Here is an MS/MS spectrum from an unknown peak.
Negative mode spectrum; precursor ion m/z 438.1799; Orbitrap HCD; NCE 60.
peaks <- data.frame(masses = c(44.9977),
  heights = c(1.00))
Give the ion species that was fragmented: [M+HCOO]-. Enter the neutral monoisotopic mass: 393.1819. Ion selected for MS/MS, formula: C21H29ClN3O5-. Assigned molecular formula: C20H28ClN3O3. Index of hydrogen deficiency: 8. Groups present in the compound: amide; alcohol; urea; benzene ring; piperidine; pyrrolidine; aryl chloride. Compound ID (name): N-[(1-acetylpiperidin-4-yl)methyl]-3-[(3-chlorophenyl)methyl]-3-hydroxypyrrolidine-1-carboxamide. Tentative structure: CC(=O)N1CCC(CNC(=O)N2CCC(O)(Cc3cccc(Cl)c3)C2)CC1.
